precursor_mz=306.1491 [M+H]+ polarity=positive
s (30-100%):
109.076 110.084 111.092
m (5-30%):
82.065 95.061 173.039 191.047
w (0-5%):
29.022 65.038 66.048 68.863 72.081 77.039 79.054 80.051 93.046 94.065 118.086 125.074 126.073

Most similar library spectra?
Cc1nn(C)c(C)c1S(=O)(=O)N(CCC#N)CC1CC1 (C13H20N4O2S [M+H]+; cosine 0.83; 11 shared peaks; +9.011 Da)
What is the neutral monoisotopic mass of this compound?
305.1409
Composition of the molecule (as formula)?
C12H23N3O4S
Assign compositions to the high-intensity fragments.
173.039 C6H9N2O2S+, 111.092 C6H11N2+, 110.084 C6H10N2+, 109.076 C6H9N2+, 95.061 C5H7N2+
Which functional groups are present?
alcohol; sulfonamide; pyrazole
Which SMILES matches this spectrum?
Cc1nn(C)c(C)c1S(=O)(=O)N(CC(O)CO)C(C)C
Which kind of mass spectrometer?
Bruker timsTOF Pro 2
Collision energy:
60 eV
Collision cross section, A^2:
241.9
